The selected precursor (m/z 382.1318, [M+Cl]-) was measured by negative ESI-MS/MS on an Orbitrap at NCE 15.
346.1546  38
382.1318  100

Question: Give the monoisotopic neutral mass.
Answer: 347.1634
Question: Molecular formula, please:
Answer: C21H21N3O2
Question: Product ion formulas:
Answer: 346.1546 C21H20N3O2-
Question: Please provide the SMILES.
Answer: Cc1ccc(C(=O)NCCCNC(=O)c2cccc3ccccc23)cn1
Question: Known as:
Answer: 6-methyl-N-{3-[(naphthalen-1-ylcarbonyl)amino]propyl}pyridine-3-carboxamide
